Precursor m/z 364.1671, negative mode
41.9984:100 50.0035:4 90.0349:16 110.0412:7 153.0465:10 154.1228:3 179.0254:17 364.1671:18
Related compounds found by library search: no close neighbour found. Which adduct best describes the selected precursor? [M-H]-. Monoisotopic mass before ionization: 365.1751. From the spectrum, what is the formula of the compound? C18H24FN3O4. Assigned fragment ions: 154.1228 C9H16NO-, 153.0465 C7H6FN2O-, 110.0412 C6H5FN-, 90.0349 C6H4N-, 50.0035 C3N-, 41.9984 CNO-. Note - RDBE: 8. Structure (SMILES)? NC(=O)c1cc(NC(=O)N2CCOCC2C2CCCCC2O)ccc1F. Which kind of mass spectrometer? Orbitrap ID-X, MSn scans merged into one pseudo-MS2. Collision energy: NCE 20/30/40/60 merged.
